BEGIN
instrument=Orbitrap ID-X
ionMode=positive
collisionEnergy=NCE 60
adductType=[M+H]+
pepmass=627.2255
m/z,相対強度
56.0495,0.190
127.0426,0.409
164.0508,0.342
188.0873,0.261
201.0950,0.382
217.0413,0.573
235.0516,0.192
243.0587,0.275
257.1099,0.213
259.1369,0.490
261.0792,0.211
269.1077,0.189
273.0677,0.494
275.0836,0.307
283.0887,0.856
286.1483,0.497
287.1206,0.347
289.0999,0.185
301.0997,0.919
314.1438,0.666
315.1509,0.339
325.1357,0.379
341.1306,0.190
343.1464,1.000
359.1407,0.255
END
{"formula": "C31H32F2N4O8", "groups": "carboxylic acid; amide; alcohol; aniline nitrogen; carbamate; benzene ring; pyridine", "smiles": "CC(=O)NCC1CN(c2ccc(OCC3(O)CCN(c4cc5c(cc4F)c(=O)c(C(=O)O)cn5C4CC4)CC3)c(F)c2)C(=O)O1"}
